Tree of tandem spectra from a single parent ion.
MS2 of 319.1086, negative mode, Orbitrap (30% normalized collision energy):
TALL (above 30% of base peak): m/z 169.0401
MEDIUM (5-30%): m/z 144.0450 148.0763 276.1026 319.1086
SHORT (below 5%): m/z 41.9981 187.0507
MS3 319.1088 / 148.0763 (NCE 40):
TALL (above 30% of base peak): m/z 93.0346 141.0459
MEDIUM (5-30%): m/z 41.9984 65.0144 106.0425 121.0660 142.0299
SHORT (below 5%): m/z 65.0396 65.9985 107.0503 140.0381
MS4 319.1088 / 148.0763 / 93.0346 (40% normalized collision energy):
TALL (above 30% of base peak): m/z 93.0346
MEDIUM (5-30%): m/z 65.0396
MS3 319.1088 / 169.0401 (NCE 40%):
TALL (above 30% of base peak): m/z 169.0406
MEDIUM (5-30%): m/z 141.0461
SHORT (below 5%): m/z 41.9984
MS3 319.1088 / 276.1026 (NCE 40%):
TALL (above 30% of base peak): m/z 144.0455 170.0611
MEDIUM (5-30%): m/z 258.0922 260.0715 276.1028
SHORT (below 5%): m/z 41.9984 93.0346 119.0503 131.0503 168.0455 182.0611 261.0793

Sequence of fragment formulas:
C19H15N2O3-, minus C10H5NO2 gives C9H10NO-, minus C3H5N gives C6H5O-
C19H15N2O3-, minus C9H10O2 gives C10H5N2O-
C19H15N2O3-, minus CHNO gives C18H14NO2-
ADDUCT	[M-H]-
FORMULA	C19H16N2O3
SMILES	CC1Oc2ccccc2C1NC(=O)c1c[nH]c(=O)c2ccccc12
